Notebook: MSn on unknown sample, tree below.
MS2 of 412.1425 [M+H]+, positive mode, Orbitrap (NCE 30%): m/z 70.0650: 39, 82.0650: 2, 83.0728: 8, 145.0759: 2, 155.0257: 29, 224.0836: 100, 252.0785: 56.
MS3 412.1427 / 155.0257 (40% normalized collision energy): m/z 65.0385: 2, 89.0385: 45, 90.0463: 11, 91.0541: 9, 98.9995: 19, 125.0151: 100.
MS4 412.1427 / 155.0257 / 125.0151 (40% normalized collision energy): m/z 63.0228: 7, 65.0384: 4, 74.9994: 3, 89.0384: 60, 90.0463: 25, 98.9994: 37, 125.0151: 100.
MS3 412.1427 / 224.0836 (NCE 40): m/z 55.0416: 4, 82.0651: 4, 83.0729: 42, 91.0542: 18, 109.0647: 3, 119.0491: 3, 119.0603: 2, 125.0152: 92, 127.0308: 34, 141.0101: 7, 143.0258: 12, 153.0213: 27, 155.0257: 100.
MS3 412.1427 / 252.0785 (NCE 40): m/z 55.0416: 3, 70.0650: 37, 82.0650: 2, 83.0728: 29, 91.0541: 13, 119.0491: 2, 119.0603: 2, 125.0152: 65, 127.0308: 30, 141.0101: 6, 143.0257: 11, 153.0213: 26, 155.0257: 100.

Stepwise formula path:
C22H23ClN3O3+, minus C14H15N3O2 gives C8H8ClO+, minus CH2O gives C7H6Cl+
C22H23ClN3O3+, minus C10H8N2O2 gives C12H15ClNO+
C22H23ClN3O3+, minus C9H8N2O gives C13H15ClNO2+
1. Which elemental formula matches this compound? C22H22ClN3O3
2. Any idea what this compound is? 2-(4-CHLORO-2-METHYLPHENOXY)-1-{2-[3-(3-METHYLPHENYL)-1,2,4-OXADIAZOL-5-YL]PYRROLIDIN-1-YL}ETHAN-1-ONE
3. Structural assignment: Cc1cccc(-c2noc(C3CCCN3C(=O)COc3ccc(Cl)cc3C)n2)c1
